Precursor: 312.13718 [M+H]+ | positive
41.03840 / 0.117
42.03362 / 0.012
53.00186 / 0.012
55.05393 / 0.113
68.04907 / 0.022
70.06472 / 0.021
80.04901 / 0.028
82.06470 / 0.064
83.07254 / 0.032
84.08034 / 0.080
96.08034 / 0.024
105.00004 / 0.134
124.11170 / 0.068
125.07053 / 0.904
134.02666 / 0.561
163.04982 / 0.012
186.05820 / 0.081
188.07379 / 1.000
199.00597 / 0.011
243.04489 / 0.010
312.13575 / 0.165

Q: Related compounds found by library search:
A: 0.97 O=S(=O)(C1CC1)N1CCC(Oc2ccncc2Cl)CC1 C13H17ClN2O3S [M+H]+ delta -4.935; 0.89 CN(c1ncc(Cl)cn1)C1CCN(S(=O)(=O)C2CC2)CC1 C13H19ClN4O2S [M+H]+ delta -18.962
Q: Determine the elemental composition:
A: C14H21N3O3S
Q: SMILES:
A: CCc1cnc(OC2CCN(S(=O)(=O)C3CC3)CC2)nc1
Q: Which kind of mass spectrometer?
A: Orbitrap ID-X
Q: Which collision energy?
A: NCE 15/20/60 merged
